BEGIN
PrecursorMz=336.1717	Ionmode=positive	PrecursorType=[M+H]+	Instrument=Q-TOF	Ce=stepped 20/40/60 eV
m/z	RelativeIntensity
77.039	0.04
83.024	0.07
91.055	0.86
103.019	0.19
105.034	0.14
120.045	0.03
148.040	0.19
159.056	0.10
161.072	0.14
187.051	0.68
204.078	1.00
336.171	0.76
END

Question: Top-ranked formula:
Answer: C20H21N3O2
Question: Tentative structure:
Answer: Cc1noc(-c2ccc(C(=O)NC(C)CCc3ccccc3)cc2)n1
